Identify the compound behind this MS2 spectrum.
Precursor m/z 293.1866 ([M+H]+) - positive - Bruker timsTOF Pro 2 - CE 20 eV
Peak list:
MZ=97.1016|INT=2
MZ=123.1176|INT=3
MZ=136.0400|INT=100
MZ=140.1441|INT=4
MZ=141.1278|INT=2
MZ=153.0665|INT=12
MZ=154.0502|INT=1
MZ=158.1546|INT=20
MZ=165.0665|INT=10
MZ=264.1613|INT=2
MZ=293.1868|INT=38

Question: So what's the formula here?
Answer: C16H24N2O3
Question: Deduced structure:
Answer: Cc1cc(=O)[nH]cc1C(=O)NCC1CCOC1C(C)(C)C
